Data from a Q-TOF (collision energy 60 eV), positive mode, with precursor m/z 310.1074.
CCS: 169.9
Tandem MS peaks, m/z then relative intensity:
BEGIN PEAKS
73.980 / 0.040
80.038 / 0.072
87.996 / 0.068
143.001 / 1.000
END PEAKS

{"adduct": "[M+H]+", "neutral_mass": "309.0993", "formula": "C13H16ClN5O2", "smiles": "Cn1cc(Cl)c(C(=O)NC2CCCC2Oc2cn[nH]c2)n1"}
